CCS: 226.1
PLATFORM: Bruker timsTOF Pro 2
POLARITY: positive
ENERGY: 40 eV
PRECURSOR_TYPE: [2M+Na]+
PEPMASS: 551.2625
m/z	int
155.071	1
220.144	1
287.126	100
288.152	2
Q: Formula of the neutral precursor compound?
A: C15H20O4
Q: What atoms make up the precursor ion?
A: C30H40NaO8+
Q: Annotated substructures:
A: carboxylic acid, methoxy, benzene ring
Q: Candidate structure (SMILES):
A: c1cc(C2(C(=O)O)CCCCC2)cc(OC)c1OC
Q: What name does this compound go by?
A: 1-(3,4-dimethoxyphenyl)cyclohexane-1-carboxylic acid
